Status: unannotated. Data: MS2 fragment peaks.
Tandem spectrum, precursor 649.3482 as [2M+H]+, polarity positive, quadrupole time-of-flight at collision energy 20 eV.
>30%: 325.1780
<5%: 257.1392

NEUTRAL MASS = 324.1699
PRECURSOR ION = C34H41N12O2+
FRAGMENTS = 325.1780 C17H21N6O+
FORMULA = C17H20N6O
SMILES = C(Cn1ccnc1)NC(=O)C1CCN(c2ccc(C#N)cn2)CC1
NAME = 1-(5-cyanopyridin-2-yl)-N-[2-(1H-imidazol-1-yl)ethyl]piperidine-4-carboxamide
